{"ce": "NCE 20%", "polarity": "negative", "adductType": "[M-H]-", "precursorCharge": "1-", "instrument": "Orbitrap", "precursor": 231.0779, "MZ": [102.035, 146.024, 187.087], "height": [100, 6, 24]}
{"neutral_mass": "232.0848", "candidate_formulas": "C12H12N2O3 (+1.7 ppm), C7H15F3N2OS (-2.3 ppm), C9H13FN2O4 (-3.3 ppm), C9H16ClF3O (+4.3 ppm); 5 CHNOPSFCl formulas within 5 ppm", "formula": "C12H12N2O3", "fragments": "187.087 C11H11N2O-", "smiles": "CC(C)n1nc(C(=O)O)c2ccccc2c1=O"}
